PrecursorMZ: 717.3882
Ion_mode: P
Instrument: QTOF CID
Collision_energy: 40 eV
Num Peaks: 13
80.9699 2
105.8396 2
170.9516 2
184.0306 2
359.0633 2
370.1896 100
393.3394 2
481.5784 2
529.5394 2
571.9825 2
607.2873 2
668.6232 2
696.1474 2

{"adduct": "[2M+Na]+", "neutral_mass": "347.1998", "formula": "C22H25N3O", "precursor_ion": "C44H50N6NaO2+", "fragments": "370.1896 C22H25N3NaO+", "smiles": "CCN(Cc1ccc(C(=O)N(C)C)cc1)Cc1ccc2ncccc2c1"}
